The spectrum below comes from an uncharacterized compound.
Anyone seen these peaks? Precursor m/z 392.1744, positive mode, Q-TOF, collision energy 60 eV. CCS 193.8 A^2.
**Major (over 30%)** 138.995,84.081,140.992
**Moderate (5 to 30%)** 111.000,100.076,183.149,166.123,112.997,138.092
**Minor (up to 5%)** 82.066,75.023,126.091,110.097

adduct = [M+H]+
formula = C20H26ClN3O3
smiles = CC(NC(=O)c1ccc(Cl)cc1)C(=O)N1CCC(N2CCCCC2=O)CC1
